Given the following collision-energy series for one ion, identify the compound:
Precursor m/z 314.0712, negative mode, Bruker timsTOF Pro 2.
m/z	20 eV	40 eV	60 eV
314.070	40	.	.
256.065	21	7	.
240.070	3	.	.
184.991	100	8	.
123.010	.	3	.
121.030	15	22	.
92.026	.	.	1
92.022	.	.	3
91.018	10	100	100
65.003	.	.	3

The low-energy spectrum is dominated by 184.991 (C7H5O4S-), the high-energy spectrum by 91.018 (C6H3O-).
{"adduct": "[M-H]-", "fragments": "256.065 C11H14NO4S-, 184.991 C7H5O4S-, 121.030 C7H5O2-, 91.018 C6H3O-", "formula": "C13H17NO6S", "smiles": "CCC(C)N(CC(=O)O)S(=O)(=O)c1cccc2c1OCO2", "name": "2-[N-(butan-2-yl)-1,3-dioxaindane-4-sulfonamido]acetic acid"}
